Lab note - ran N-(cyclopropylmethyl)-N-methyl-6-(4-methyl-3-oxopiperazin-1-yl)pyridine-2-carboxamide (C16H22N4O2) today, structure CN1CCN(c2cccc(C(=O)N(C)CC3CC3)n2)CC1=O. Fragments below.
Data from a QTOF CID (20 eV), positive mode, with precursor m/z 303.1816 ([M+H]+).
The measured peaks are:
strong (>30%): 249.1355 [C12H17N4O2+]
medium (5-30%): 162.1035 [C9H12N3+] 190.0984 [C10H12N3O+] 221.1403 [C11H17N4O+] 231.1248 [C12H15N4O+] 303.1821 [C16H23N4O2+]
weak (<5%): 178.0984 [C9H12N3O+] 218.0932 [C11H12N3O2+]
